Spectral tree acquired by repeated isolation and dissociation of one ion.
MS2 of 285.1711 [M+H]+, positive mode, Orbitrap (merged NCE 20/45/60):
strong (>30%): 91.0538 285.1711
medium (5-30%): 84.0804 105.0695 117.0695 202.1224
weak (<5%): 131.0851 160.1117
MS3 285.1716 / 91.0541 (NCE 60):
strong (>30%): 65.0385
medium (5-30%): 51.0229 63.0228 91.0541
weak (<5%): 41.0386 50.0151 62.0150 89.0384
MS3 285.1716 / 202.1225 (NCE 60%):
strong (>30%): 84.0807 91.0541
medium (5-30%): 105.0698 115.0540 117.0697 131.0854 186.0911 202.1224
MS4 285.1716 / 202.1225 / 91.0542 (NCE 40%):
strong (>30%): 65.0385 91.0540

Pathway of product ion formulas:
C16H21N4O+, minus C9H14N4O gives C7H7+
C16H21N4O+, minus C3H5N3 gives C13H16NO+, minus C6H9NO gives C7H7+
Q: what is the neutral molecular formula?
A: C16H20N4O
Q: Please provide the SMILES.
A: Cn1nncc1C(=O)N1CCCC(C)(c2ccccc2)C1
